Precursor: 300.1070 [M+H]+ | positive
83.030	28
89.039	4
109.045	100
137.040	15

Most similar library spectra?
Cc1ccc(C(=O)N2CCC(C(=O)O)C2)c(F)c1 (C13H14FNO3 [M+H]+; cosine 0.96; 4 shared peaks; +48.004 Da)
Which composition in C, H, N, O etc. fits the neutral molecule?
C14H18FNO3S
Which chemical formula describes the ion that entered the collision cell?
C14H19FNO3S+
Assigned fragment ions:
137.040 C8H6FO+, 109.045 C7H6F+, 89.039 C7H5+
Substructure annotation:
amide, sulfone, benzene ring, aryl fluoride
Any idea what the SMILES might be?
Cc1cc(F)ccc1C(=O)N1CCC(C)S(=O)(=O)CC1
What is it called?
4-(4-fluoro-2-methylbenzoyl)-7-methyl-1lambda6,4-thiazepane-1,1-dione
MS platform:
Bruker timsTOF Pro 2
Collision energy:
60 eV
Collision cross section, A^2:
163.9
